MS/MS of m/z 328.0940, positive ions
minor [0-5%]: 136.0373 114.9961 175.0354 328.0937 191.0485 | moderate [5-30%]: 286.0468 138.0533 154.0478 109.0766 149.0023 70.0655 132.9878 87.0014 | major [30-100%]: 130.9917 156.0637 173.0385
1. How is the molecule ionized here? [M+H]+
2. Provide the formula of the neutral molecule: C11H16F3N3O3S
3. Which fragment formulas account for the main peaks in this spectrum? 286.0468 C8H11F3N3O3S+, 156.0637 C5H9F3NO+, 138.0533 C5H7F3N+
4. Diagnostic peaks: 70.0655 = pyrrolinium (proline/pyrrolidine immonium)
5. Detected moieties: alcohol; sulfonamide; pyrrolidine; imidazole; trifluoromethyl
6. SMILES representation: CC(C)n1cnc(S(=O)(=O)N2CCC(O)(C(F)(F)F)C2)c1
7. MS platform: Bruker timsTOF Pro 2
8. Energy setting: 40 eV
9. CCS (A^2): 167.3
